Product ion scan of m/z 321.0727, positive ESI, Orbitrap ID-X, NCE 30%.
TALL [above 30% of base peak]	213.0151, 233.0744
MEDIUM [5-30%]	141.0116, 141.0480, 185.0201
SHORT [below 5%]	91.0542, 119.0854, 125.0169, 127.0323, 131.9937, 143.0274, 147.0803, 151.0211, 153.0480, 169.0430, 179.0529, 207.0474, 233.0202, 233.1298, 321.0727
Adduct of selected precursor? [M+H]+. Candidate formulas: C15H16N2O2S2 (+0.3 ppm), C13H10F2N6S (-0.5 ppm), C8H14ClN8O2P (-3.6 ppm); 45 CHNOPSFCl formulas within 5 ppm. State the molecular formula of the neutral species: C15H16N2O2S2. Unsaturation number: 9. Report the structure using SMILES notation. COc1ccccc1C1SC(C)C(=O)N1c1ncc(C)s1.
